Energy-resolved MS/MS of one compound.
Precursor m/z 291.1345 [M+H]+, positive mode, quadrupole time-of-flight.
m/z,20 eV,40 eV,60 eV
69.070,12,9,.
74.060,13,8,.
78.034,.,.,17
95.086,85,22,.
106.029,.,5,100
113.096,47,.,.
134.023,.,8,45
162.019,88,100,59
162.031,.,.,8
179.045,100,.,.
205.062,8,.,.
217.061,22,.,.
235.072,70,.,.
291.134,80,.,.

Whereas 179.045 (C8H7N2O3+) is the most intense fragment under gentle conditions, 106.029 (C6H4NO+) prevails under harsh ones.
Fragments	235.072 C11H11N2O4+, 217.061 C11H9N2O3+, 179.045 C8H7N2O3+, 162.019 C8H4NO3+, 134.023 C7H4NO2+, 113.096 C7H13O+, 106.029 C6H4NO+, 95.086 C7H11+
Formula	C15H18N2O4
Smiles	CC1(C)CC(NC(=O)c2cccc3oc(=O)[nH]c23)CCO1
